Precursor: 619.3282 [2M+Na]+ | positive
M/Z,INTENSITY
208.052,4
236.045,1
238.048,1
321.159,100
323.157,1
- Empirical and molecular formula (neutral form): C15H23FN2O3
- Instrument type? Bruker timsTOF Pro 2
- Collision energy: 40 eV
- Collision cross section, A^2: 241.4
